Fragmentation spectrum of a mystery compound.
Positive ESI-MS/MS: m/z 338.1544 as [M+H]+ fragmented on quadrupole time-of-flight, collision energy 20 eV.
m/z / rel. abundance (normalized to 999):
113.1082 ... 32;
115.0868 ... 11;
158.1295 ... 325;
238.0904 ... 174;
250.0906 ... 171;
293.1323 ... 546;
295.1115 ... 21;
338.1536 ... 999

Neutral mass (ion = [M+H]+): 338.1544 - 1.0073 = 337.1471 Da.
46 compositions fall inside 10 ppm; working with C16H23N3O3S (+3.3 ppm; RDBE 7).
Assign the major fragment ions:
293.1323 C15H21N2O2S+, loss of formamide (or NH3 + CO) (CH3NO)
250.0906 C13H16NO2S+, loss of C3H8N2O
238.0904 C12H16NO2S+, loss of C4H8N2O
158.1295 C7H16N3O+, loss of C9H8O2S
113.1082 C6H13N2+, loss of C10H11NO3S
Putative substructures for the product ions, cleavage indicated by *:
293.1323 *CN1CCCN(C(=O)CSc2cccc(OC)c2)CC1
158.1295 *N1CCCN(CC(N)=O)CC1
113.1082 *CN1CCCN(*)CC1
Record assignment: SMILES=COc1cccc(SCC(=O)N2CCCN(CC(N)=O)CC2)c1; formula=C16H23N3O3S
